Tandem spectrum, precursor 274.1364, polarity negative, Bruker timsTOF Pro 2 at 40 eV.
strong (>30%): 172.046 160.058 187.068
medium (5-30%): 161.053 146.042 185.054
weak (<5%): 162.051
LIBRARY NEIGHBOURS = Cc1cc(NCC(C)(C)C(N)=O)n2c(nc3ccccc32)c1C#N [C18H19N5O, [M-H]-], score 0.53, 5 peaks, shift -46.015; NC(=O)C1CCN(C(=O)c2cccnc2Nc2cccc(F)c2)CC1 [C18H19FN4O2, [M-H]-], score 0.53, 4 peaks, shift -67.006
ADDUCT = [M-H]-
CANDIDATE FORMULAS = C15H18FN3O (+1.0 ppm), C14H23ClFNO (-5.6 ppm), C15H21N3S (-7.1 ppm); 12 CHNOPSFCl formulas within 10 ppm
FORMULA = C15H18FN3O
FRAGMENTS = 187.068 C11H8FN2-, 172.046 C10H5FN2-, 161.053 C9H6FN2-, 160.058 C10H7FN-, 146.042 C9H5FN-
GROUPS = amide; benzene ring; pyridine; aryl fluoride
SMILES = c1cnc2cc(F)ccc2c1NC(C)C(=O)N(C)CC
